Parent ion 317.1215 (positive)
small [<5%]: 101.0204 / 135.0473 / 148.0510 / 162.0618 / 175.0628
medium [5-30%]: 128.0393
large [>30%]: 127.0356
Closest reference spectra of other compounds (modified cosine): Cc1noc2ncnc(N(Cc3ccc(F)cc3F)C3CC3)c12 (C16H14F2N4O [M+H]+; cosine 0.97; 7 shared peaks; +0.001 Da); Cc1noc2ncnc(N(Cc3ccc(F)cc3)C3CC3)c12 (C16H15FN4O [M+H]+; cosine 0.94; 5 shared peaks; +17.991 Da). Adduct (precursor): [M+H]+. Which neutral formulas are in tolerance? C11H20N6OS2 (+0.7 ppm), C8H16ClF3N8 (+1.2 ppm), C16H14F2N4O (+2.1 ppm), C15H16N4O4 (-9.3 ppm); 55 CHNOPSFCl formulas within 10 ppm. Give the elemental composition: C16H14F2N4O. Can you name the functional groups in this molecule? benzene ring; pyrimidine; aryl fluoride. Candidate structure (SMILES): Cc1noc2ncnc(N(Cc3c(F)cccc3F)C3CC3)c12. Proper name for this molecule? N-cyclopropyl-N-[(2,6-difluorophenyl)methyl]-3-methyl-[1,2]oxazolo[5,4-d]pyrimidin-4-amine. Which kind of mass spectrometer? Bruker timsTOF Pro 2. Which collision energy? 40 eV. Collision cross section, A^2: 164.9.
